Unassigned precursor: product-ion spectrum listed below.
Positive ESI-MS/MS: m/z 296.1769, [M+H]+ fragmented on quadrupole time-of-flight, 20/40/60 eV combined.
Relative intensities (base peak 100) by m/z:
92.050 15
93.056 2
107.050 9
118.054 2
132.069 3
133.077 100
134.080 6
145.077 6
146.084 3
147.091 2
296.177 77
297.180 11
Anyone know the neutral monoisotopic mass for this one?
295.1685
Ion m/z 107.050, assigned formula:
C7H7O+
Anyone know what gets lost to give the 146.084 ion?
C9H12NO
Formula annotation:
C18H21N3O
What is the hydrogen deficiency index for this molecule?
10
Substructure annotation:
phenol, secondary amine, benzene ring, pyridine, imidazole
Translate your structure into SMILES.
Cc1ccc2ncc(CNC(C)Cc3cccc(O)c3)n2c1
